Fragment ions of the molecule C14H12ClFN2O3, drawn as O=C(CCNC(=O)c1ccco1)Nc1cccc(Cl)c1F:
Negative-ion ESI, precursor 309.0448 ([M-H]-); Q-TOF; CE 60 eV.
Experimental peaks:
- major: 144.0022
- moderate: 166.0065,151.9911
- minor: 178.0099,151.9861,145.0110
Collision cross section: 166.9
